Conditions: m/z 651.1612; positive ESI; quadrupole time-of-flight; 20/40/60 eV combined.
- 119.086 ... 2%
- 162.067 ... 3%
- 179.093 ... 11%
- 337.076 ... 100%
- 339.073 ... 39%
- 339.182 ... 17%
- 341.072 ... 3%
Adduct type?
[2M+Na]+
Formula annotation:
C14H19ClN2O2S
What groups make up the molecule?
amide; thiophene; aryl chloride
Enter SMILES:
CN(C)C(=O)C1CCCC(NC(=O)c2sccc2Cl)C1
Putative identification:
3-chloro-N-[3-(dimethylcarbamoyl)cyclohexyl]thiophene-2-carboxamide
